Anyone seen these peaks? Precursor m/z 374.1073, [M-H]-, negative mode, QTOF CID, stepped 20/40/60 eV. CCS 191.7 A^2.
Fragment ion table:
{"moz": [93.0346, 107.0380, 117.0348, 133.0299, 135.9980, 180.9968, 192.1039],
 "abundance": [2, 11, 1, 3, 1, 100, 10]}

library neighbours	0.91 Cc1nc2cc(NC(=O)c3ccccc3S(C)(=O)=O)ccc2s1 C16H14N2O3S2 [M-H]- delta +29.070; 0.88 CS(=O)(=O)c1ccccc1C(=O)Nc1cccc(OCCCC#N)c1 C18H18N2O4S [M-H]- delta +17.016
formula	C19H21NO5S
fragments	192.1039 C11H14NO2-; 180.9968 C8H5O3S-; 107.0380 C6H5NO-
smiles	CS(=O)(=O)c1ccccc1C(=O)Nc1cccc(OCC2CCCO2)c1
name	2-methanesulfonyl-N-{3-[(oxolan-2-yl)methoxy]phenyl}benzamide
